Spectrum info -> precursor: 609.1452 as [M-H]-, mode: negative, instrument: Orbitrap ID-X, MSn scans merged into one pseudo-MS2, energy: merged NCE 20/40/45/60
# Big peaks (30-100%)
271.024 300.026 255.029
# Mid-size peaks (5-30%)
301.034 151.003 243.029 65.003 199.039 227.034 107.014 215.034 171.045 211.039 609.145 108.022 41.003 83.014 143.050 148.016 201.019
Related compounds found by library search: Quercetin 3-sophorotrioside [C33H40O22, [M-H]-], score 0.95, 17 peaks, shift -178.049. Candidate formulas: C21H31FN6O10S2 (-0.4 ppm), C27H30O16 (-1.5 ppm), C27H32ClF5N2O2S2 (+1.8 ppm), C29H24ClN10O2P (+2.4 ppm), C36H29F2O3PS (-3.0 ppm); 510 CHNOPSFCl formulas within 5 ppm. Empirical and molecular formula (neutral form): C27H30O16. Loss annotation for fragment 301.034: C12H20O9. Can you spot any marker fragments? 151.003 = flavonoid A-ring RDA ion (1,3A-). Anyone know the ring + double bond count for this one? 13. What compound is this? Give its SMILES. CC1OC(OCC2OC(Oc3c(-c4ccc(O)c(O)c4)oc4cc(O)cc(O)c4c3=O)C(O)C(O)C2O)C(O)C(O)C1O. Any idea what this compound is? RUTIN.
